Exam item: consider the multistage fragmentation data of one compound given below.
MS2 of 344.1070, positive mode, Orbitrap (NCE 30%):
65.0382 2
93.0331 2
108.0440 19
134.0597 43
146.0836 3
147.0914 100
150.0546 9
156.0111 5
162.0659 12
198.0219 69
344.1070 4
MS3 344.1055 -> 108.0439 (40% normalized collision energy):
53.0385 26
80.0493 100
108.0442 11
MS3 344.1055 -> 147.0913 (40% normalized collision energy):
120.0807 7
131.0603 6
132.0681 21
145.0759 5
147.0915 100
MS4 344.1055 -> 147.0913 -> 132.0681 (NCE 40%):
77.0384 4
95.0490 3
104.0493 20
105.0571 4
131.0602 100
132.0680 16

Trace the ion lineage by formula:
C17H18N3O3S+ -(C8H7NO3S)-> C9H11N2+ -(CH3)-> C8H8N2+
- Ion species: [M+H]+
- Deduce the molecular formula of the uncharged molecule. C17H17N3O3S
- Output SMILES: c1cc(S(=O)(=O)n2cnc3cc(C)c(C)cc32)ccc1NC(C)=O
